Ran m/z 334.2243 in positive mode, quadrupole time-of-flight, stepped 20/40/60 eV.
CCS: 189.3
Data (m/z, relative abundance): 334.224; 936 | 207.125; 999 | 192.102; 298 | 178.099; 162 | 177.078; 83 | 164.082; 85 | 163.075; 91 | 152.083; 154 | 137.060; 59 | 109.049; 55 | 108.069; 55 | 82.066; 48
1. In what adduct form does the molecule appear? [M+H]+
2. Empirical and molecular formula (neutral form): C17H27N5O2
3. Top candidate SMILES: COc1cncc(N2CCN(CC(=O)N3CCCC(C)C3)CC2)n1
